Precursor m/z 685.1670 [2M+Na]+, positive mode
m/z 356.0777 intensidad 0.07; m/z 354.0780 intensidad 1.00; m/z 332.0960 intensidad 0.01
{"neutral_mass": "331.0878", "formula": "C17H17NO4S", "fragments": "354.0780 C17H17NNaO4S+", "instrument": "Bruker timsTOF Pro 2", "collision_energy": "20 eV", "ccs": "261.9"}
